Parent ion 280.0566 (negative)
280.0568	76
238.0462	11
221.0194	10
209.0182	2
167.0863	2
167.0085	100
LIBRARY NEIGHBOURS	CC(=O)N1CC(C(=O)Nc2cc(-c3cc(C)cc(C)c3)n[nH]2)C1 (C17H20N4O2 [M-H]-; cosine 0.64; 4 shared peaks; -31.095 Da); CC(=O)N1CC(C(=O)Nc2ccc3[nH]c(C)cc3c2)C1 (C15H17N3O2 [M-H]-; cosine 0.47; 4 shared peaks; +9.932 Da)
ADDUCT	[M-H]-
CANDIDATE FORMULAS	C12H12FN3O2S (+1.6 ppm), C9H13F2N3O3S (-2.5 ppm), C7H7F4N7O (-3.4 ppm), C14H13ClFNO2 (+7.1 ppm), C5H12F4N5O2P (-9.2 ppm); 38 CHNOPSFCl formulas within 10 ppm
FORMULA	C12H12FN3O2S
PRECURSOR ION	C12H11FN3O2S-
SMILES	CC(=O)NCCC(=O)Nc1nc2ccc(F)cc2s1
INSTRUMENT	Bruker timsTOF Pro 2
COLLISION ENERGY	20 eV
CCS	162.3
